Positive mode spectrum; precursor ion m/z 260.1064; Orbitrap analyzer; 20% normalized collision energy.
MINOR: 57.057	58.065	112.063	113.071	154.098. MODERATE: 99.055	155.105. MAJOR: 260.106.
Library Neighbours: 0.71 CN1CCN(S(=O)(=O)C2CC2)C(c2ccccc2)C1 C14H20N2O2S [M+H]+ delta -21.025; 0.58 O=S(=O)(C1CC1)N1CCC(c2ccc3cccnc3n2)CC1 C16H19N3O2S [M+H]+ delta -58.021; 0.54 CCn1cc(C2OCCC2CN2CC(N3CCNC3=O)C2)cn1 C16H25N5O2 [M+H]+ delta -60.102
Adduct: [M+H]+
Candidate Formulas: C10H17N3O3S (+0.2 ppm), C8H19F2N3S2 (+1.1 ppm), C10H14F5NO (-1.7 ppm), C10H15ClFN5 (-3.4 ppm); 12 CHNOPSFCl formulas within 5 ppm
Formula: C10H17N3O3S
Rdbe: 4
Groups: sulfonamide; urea; piperazine
Smiles: CN1CC2CN(S(=O)(=O)C3CC3)CCN2C1=O
